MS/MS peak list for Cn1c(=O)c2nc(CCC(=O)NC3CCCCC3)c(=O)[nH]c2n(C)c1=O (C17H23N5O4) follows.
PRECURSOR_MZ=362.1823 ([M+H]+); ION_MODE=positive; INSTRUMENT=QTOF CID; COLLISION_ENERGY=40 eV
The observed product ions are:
BEGIN PEAKS
> 263.079;526 <C11H11N4O4+>
> 262.095;147 <C11H12N5O3+>
> 235.084;999 <C10H11N4O3+>
> 221.067;946 <C9H9N4O3+>
> 207.088;28 <C9H11N4O2+>
> 178.062;45
> 164.046;271
> 150.067;34
END PEAKS
CCS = 191.8
